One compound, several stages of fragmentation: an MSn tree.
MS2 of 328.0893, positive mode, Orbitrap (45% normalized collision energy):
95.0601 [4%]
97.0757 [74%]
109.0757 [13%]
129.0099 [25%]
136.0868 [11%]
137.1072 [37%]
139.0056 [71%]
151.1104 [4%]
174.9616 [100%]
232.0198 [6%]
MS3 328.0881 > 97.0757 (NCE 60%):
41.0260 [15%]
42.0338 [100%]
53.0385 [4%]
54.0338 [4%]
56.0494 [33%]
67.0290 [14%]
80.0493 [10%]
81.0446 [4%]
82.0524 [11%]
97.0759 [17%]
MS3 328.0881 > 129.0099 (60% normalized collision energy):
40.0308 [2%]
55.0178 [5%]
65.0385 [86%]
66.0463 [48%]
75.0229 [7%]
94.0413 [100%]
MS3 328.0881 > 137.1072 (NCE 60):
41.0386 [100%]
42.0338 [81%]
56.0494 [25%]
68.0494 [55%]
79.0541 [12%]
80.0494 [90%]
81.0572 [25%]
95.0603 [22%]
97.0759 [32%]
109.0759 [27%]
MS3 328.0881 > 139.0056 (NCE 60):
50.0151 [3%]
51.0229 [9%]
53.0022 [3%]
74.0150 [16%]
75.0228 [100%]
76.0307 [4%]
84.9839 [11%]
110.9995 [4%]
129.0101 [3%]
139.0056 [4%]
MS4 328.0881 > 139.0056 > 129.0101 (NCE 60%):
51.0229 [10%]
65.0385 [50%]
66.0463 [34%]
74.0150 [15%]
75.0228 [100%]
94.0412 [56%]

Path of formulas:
C14H19ClN3O2S+ -(C9H10ClNO2S)-> C5H9N2+
C14H19ClN3O2S+ -(C6H6ClNO2S)-> C8H13N2+
State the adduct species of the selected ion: [M+H]+. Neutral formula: C14H18ClN3O2S. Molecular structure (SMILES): Cc1cc(C)n(CC(C)NS(=O)(=O)c2ccc(Cl)cc2)n1.
